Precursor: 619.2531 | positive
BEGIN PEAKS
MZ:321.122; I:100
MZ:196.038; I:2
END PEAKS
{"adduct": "[2M+Na]+", "formula": "C17H18N2O3", "fragments": "321.122 C17H18N2NaO3+", "groups": "carboxylic acid, amide, benzene ring, pyridine, piperidine", "smiles": "c12cccnc1c(C(=O)N1CC(C(=O)O)CCC1C)ccc2", "name": "6-methyl-1-(quinoline-8-carbonyl)piperidine-3-carboxylic acid", "instrument": "Bruker timsTOF Pro 2", "collision_energy": "stepped 20/40/60 eV", "ccs": "237.7"}
